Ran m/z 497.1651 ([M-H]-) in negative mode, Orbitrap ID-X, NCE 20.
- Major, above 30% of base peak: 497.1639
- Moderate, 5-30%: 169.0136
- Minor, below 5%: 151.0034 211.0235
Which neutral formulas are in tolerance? C15H28ClF5N8OS (+1.7 ppm), C23H30O12 (-2.7 ppm), C15H36FN4O7PS2 (-4.7 ppm), C17H36FO11PS (+4.8 ppm); 195 CHNOPSFCl formulas within 5 ppm. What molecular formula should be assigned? C23H30O12. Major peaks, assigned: 169.0136 C7H5O5-. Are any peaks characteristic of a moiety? 169.0136 = gallate. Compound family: Lipids and lipid-like molecules / Saccharolipids. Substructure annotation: carboxylic acid; ester; phenol; alcohol; glycoside; benzene ring. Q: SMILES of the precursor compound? CC(C)(O)C1CC=C(C(=O)OCC2OC(Oc3c(O)cc(C(=O)O)cc3O)C(O)C(O)C2O)CC1.
